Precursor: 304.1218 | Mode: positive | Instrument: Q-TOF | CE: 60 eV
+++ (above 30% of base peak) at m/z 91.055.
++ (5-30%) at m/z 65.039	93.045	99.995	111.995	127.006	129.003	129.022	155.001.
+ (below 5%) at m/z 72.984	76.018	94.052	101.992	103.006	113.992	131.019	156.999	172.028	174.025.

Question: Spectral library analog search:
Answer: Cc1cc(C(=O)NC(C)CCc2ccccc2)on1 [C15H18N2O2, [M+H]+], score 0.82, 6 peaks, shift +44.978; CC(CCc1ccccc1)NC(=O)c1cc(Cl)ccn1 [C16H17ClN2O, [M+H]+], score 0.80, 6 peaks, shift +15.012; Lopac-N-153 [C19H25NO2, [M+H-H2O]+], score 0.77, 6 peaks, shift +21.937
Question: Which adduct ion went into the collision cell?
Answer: [M+H]+
Question: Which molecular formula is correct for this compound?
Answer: C16H18ClN3O
Question: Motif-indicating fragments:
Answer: 91.055 = benzyl/tropylium
Question: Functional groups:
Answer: amide; benzene ring; pyridine; aryl chloride
Question: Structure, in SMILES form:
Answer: CC(CCc1ccccc1)Nc1ncc(C(N)=O)cc1Cl
